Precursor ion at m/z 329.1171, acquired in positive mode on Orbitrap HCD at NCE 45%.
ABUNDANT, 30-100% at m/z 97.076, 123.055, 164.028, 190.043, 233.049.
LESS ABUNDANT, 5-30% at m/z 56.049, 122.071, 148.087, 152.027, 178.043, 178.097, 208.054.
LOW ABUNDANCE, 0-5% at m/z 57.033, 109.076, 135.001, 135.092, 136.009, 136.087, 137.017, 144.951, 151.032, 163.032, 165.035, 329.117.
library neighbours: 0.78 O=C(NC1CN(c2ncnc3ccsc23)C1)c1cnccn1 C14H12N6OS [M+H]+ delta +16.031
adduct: [M+H]+
candidate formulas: C11H21FN2O6S (-1.9 ppm), C15H16N6OS (-2.5 ppm), C16H22Cl2N2O (-3.3 ppm), C19H17FO4 (-3.9 ppm), C9H21ClN6O3S (+4.2 ppm); 36 CHNOPSFCl formulas within 5 ppm
formula: C15H16N6OS
fragments: 233.049 C10H9N4OS+; 190.043 C9H8N3S+; 178.097 C9H12N3O+; 178.043 C8H8N3S+; 164.028 C7H6N3S+; 152.027 C6H6N3S+; 123.055 C6H7N2O+; 97.076 C5H9N2+
rdbe: 11
smiles: Cc1cc(C(=O)NC2CN(c3ncnc4ccsc34)C2)n(C)n1
